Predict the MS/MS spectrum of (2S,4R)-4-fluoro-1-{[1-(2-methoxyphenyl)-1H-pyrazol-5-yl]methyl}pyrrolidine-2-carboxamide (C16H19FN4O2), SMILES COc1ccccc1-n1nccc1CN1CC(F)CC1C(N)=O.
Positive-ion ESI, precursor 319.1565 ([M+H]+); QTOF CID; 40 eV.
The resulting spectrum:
91.055 (3, C7H7+), 115.055 (6), 117.058 (7), 118.065 (7), 120.045 (8), 130.066 (5, C6H9FNO+), 131.067 (4), 132.081 (12), 133.054 (8), 134.060 (4), 142.066 (7), 144.070 (4, C6H9FN2O+), 146.061 (13), 158.061 (4), 159.092 (30), 160.079 (21), 169.077 (4), 170.064 (13), 172.064 (8), 187.087 (100)
Ion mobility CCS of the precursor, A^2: 167.4
